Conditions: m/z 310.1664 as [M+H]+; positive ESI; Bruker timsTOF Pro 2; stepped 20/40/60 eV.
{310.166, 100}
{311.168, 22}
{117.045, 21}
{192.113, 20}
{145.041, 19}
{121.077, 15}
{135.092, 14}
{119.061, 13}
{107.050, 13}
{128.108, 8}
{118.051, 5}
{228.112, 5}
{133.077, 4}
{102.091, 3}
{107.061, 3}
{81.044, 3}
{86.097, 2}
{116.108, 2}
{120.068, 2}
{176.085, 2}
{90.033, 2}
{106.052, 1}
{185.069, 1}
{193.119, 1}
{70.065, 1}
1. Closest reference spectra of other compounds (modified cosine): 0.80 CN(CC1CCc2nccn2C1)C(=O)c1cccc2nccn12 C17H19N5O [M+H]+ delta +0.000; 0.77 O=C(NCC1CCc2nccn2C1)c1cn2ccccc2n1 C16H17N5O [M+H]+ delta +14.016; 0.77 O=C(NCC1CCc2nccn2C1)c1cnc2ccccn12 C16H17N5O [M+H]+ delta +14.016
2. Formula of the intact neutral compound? C17H19N5O
3. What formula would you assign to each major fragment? 192.113 C10H14N3O+, 145.041 C8H5N2O+, 135.092 C8H11N2+, 121.077 C7H9N2+, 117.045 C7H5N2+
4. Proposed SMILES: CN(CC1CCn2ccnc2C1)C(=O)c1cccc2nccn12
